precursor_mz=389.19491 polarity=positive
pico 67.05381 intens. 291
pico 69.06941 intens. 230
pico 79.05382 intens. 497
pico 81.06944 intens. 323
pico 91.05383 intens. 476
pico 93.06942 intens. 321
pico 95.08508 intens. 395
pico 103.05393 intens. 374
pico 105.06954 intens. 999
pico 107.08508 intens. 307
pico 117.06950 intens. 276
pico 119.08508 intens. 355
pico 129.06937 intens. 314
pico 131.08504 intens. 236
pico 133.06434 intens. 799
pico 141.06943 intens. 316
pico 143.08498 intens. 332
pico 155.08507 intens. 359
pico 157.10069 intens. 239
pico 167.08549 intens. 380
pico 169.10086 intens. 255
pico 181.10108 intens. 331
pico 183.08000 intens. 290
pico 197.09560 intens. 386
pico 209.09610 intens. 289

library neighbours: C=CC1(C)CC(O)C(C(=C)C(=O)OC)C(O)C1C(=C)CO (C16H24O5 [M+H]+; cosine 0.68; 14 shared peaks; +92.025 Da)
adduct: [M+H-H2O]+
formula: C22H30O7
precursor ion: C22H29O6+
smiles: C1CC(OC(C)=O)C23COC(O)(C(O)C2C1(C)C)C12C(=O)C(=C)C(CCC31)C2O
name: Lasiokaurin
main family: Lamiaceae
instrument: Orbitrap ID-X
collision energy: 60% (normalized)
